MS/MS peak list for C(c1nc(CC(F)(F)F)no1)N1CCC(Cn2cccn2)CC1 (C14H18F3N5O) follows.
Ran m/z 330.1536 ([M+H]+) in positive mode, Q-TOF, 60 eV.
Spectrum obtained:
110.0969	999	C7H12N+
135.0924	668
81.0709	468	C6H9+
137.0330	401	C4H4F3N2+
79.0552	379
81.0458	302
82.0661	253	C5H8N+
149.1081	166
95.0731	165
108.0816	160
94.0657	156	C6H8N+
77.0397	107
CCS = 167.4
